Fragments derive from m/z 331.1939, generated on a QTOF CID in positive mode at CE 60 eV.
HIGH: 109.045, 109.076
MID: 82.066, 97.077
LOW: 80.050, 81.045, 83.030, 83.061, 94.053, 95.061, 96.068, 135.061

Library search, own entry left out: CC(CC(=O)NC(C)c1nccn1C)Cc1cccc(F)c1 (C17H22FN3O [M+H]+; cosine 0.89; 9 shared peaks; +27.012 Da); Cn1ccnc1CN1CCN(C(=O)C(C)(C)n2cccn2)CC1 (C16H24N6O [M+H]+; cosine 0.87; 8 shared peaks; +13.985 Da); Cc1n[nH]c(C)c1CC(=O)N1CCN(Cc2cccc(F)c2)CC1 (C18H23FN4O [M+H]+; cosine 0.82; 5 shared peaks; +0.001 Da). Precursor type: [M+H]+. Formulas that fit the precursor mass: C10H25ClF2N8 (+2.3 ppm), C18H23FN4O (+3.1 ppm), C12H25F3N4O3 (-3.8 ppm), C11H20F2N10 (+7.8 ppm); 28 CHNOPSFCl formulas within 10 ppm. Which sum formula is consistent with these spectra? C18H23FN4O. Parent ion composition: C18H24FN4O+. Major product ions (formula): 109.076 C6H9N2+, 109.045 C7H6F+, 97.077 C5H9N2+, 83.061 C4H7N2+, 82.066 C5H8N+. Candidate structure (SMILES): Cn1nccc1CCNC(=O)NCC1(c2ccc(F)cc2)CCC1. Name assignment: 3-{[1-(4-fluorophenyl)cyclobutyl]methyl}-1-[2-(1-methyl-1H-pyrazol-5-yl)ethyl]urea.
